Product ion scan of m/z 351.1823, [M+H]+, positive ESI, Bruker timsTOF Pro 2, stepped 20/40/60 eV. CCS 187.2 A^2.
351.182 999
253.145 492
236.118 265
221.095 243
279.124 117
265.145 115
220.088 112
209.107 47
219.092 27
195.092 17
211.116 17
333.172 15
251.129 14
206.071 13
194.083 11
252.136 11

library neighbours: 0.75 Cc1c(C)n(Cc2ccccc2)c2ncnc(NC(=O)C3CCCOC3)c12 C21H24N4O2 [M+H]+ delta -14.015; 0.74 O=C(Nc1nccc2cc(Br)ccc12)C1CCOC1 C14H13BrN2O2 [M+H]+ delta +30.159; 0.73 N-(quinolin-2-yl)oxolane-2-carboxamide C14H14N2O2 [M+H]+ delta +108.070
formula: C20H22N4O2
fragments: 279.124 C16H15N4O+, 265.145 C16H17N4+, 253.145 C15H17N4+, 236.118 C15H14N3+, 220.088 C14H10N3+
smiles: N(C(=O)C1CCOC1)c1ncnc2c1c(C)c(C)n2-c1cccc(C)c1
